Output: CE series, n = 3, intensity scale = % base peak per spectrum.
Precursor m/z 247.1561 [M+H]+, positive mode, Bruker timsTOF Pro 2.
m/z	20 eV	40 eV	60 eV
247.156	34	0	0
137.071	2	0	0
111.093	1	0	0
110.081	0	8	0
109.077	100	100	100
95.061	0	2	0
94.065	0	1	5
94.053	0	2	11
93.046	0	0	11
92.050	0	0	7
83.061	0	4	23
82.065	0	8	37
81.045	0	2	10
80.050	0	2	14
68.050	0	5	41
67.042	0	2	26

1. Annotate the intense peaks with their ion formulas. 109.077 C6H9N2+, 94.053 C5H6N2+, 93.046 C5H5N2+, 83.061 C4H7N2+, 80.050 C5H6N+
2. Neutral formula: C13H18N4O
3. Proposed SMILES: CCC1(c2noc(C(C)c3cnn(C)c3)n2)CC1
